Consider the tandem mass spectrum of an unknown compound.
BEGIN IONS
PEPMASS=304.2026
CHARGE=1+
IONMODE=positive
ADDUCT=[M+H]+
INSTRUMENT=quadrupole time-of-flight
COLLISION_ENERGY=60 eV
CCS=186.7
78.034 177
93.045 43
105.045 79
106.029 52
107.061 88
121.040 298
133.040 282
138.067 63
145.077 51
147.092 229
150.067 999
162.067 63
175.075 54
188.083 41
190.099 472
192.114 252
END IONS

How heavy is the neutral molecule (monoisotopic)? 303.1947. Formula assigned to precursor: C17H26N3O2+. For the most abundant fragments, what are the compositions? 190.099 C10H12N3O+; 150.067 C7H8N3O+; 121.040 C6H5N2O+. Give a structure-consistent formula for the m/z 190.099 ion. C10H12N3O+. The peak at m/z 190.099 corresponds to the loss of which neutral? C7H14O. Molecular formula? C17H25N3O2. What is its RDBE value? 7. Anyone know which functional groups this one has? amide; alcohol; aniline nitrogen; pyridine; pyrrolidine. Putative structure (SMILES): O=C(NC1CCC(CO)CC1)c1ccc(N2CCCC2)nc1.
